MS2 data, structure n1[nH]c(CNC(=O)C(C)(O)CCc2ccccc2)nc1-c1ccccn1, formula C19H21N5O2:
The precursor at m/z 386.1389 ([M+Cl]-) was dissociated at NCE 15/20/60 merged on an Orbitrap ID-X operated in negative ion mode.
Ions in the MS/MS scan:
41.0140 4
131.0496 2 C9H7O-
145.0511 4 C7H5N4-
147.0809 11 C10H11O-
158.0591 7 C8H6N4-
174.0778 44 C8H8N5-
350.1621 100 C19H20N5O2-
